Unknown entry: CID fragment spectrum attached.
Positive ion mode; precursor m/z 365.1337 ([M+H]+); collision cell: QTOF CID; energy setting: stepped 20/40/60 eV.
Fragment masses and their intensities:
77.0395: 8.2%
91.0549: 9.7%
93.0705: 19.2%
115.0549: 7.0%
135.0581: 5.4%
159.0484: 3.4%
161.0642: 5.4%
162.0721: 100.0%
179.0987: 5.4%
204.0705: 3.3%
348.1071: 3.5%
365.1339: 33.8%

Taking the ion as [M+H]+, the neutral mass is 365.1337 - 1.0073 = 364.1264 Da.
Accurate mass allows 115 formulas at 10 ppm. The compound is C18H21FN2O3S (+2.0 ppm, 9 rings plus double bonds).
Product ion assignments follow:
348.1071 C18H19FNO3S+, loss of ammonia (H3N)
204.0705 C8H14NO3S+, loss of C10H8FN
179.0987 C10H12FN2+, loss of C8H10O3S
162.0721 C10H9FN+, loss of C8H13NO3S
161.0642 C7H13O2S+, loss of C11H9FN2O
Hit: N-[2-(6-fluoro-1H-indol-3-yl)ethyl]-6,6-dioxo-6lambda6-thiaspiro[2.5]octane-1-carboxamide, C18H21FN2O3S, O=C(NCCc1c[nH]c2cc(F)ccc12)C1CC12CCS(=O)(=O)CC2
